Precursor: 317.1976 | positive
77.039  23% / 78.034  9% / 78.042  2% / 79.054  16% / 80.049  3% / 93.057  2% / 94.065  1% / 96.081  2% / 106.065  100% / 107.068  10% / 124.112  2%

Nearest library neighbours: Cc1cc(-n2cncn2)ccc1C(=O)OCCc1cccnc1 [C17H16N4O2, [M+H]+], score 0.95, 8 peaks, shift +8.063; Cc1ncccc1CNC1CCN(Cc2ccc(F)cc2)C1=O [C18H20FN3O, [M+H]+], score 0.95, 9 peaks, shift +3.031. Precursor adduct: [M+H]+. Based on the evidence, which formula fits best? C17H24N4O2. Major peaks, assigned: 106.065 C7H8N+, 78.034 C5H4N+, 77.039 C6H5+. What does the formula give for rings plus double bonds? 8. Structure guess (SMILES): COCCn1cc(C2OCCC2NCc2cnccc2C)cn1. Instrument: Bruker timsTOF Pro 2. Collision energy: 60 eV. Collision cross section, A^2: 169.0.
